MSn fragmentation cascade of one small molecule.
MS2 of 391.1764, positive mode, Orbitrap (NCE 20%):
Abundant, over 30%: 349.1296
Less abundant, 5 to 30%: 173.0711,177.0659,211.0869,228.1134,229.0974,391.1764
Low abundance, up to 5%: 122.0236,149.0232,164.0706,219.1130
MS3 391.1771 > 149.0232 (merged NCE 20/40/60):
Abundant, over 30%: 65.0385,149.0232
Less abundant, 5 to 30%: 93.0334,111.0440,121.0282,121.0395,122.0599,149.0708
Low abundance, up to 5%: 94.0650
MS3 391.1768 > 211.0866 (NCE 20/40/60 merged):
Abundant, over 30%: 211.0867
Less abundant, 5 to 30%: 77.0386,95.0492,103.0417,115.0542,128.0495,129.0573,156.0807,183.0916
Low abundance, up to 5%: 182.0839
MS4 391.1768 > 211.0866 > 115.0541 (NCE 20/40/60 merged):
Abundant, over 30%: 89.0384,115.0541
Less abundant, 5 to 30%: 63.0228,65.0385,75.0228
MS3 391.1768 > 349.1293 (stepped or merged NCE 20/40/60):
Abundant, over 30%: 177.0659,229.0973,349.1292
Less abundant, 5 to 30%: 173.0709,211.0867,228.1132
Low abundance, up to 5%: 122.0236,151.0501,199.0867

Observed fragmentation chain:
C22H23N4O3+ -(C9H12N2O2)-> C13H11N2O+
C22H23N4O3+ -(C3H6)-> C19H17N4O3+
Adduct	[M+H]+
Formula	C22H22N4O3
Smiles	CC(C)Oc1ccc(C(=O)N2CC(n3nc(-c4ccccc4)ccc3=O)C2)cn1
